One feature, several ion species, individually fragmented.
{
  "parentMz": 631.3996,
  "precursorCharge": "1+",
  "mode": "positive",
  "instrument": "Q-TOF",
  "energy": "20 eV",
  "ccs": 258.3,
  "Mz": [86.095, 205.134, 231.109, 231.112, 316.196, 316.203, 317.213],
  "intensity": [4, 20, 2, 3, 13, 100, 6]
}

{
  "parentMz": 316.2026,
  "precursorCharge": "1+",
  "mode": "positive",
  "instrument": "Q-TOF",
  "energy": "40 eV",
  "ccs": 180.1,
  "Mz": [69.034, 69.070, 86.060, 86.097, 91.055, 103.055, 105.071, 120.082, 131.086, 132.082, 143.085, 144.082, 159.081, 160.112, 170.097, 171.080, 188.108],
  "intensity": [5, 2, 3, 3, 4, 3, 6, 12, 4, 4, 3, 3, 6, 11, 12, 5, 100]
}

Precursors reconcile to 315.1962 from 631.3996 as [2M+H]+, 315.1953 from 316.2026 as [M+H]+.
Q: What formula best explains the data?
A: C18H25N3O2
Q: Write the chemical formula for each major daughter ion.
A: from the [M+H]+ precursor, 188.108 C12H14NO+; 170.097 C12H12N+; 160.112 C11H14N+; 120.082 C8H10N+; 105.071 C8H9+
Q: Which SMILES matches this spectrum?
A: O=C(NCC1CCC1)NC(CN1CCCC1=O)c1ccccc1
